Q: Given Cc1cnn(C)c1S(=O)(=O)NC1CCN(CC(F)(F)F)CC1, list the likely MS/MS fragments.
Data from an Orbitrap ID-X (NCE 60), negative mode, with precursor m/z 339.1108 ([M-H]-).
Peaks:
strong (>30%): 63.962 64.970 95.061 159.023 174.034
medium (5-30%): 68.050 77.965
